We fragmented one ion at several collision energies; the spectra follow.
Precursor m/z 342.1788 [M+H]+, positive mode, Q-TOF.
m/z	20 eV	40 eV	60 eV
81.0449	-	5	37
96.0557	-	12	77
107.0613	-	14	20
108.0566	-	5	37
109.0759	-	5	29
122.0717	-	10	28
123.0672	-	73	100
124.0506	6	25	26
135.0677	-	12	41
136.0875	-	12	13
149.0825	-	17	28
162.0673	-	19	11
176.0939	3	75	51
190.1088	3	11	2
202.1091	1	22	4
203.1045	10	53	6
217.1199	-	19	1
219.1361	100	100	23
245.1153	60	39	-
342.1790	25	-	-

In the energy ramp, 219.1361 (C10H15N6+) starts as the base peak and 123.0672 (C5H7N4+) ends as it.
- Peak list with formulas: 245.1153 C11H13N6O+, 219.1361 C10H15N6+, 217.1199 C10H13N6+, 203.1045 C9H11N6+, 202.1091 C10H12N5+, 190.1088 C9H12N5+, 176.0939 C8H10N5+, 162.0673 C8H8N3O+
- what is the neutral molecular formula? C15H19N9O
- Can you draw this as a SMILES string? Cc1nc2cncc(N3CCN(C(=O)Nc4cnn(C)c4)CC3)n2n1
